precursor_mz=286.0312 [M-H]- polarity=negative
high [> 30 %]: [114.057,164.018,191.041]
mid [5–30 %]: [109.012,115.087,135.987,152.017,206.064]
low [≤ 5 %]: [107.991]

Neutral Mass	287.0383
Formula	C12H14ClNO3S
Precursor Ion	C12H13ClNO3S-
Smiles	C(=O)(C(C)c1ccc(Cl)s1)N1CCC(C(=O)O)C1
Instrument	Bruker timsTOF Pro 2
Collision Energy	40 eV
Ccs	169.7
